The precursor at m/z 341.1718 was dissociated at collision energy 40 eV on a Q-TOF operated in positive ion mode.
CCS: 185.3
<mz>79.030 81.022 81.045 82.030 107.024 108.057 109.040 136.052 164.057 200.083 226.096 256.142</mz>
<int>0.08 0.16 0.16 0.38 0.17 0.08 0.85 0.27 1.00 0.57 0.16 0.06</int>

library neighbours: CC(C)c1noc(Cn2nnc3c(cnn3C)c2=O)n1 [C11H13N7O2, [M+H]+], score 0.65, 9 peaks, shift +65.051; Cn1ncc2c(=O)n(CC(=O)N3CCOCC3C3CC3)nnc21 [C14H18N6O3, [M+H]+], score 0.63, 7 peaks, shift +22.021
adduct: [M+H]+
neutral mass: 340.1648
formula: C17H20N6O2
precursor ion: C17H21N6O2+
fragments: 164.057 C6H6N5O+
smiles: CCC(C)c1ccc(NC(=O)Cn2nnc3c(cnn3C)c2=O)cc1
